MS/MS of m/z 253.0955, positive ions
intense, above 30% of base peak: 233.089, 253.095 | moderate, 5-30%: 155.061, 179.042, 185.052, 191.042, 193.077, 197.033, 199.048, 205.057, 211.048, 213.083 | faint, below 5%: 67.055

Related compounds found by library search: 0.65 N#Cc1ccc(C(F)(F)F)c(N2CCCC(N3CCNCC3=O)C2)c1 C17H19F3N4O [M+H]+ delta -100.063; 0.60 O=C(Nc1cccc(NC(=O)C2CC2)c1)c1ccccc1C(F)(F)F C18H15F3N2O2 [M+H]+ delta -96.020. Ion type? [M+H-H2O]+. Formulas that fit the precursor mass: C9H15N6O2P (-2.3 ppm), C13H13F3N2O (+2.9 ppm), C11H18N4S2 (+5.6 ppm); 30 CHNOPSFCl formulas within 10 ppm. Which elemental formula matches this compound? C13H13F3N2O. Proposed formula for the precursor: C13H12F3N2+. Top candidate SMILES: N#Cc1ccc(C(F)(F)F)c(NCC(O)C2CC2)c1. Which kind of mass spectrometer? Bruker timsTOF Pro 2. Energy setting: 20 eV. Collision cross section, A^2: 152.8.
